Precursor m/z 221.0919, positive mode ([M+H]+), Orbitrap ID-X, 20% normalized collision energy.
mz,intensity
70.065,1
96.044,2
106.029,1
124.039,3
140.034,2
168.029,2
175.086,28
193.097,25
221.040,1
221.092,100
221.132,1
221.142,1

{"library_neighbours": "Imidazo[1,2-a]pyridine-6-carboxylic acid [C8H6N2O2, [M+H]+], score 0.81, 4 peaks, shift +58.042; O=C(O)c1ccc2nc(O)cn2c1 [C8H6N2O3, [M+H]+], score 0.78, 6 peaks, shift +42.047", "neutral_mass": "220.0848", "candidate_formulas": "C9H14F2N2S (+0.2 ppm), C11H12N2O3 (-0.8 ppm), C6H13ClN6O (+3.1 ppm)", "formula": "C11H12N2O3", "neutral_losses": "CO (carbon monoxide) to 193.097; CH2O2 (formic acid (or H2O + CO)) to 175.086", "smiles": "O=C(O)c1cccc(C(=O)N2CCCC2)n1"}
